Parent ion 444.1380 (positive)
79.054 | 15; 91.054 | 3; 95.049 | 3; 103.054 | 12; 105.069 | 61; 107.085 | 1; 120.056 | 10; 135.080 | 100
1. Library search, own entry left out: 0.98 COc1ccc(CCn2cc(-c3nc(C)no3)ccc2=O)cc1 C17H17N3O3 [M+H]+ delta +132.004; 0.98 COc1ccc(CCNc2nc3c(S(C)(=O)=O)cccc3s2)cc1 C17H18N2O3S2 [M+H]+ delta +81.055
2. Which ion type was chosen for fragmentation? [M+H]+
3. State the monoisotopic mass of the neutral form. 443.1304
4. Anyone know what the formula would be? C25H21N3O3S
5. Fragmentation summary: 135.080 C9H11O+, 105.069 C8H9+, 79.054 C6H7+
6. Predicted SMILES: c1cc(OC)ccc1CCn1c(-c2cccs2)nc2c(c(=O)c3ccccc3n2C)c1=O
7. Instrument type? Orbitrap ID-X
8. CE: NCE 60
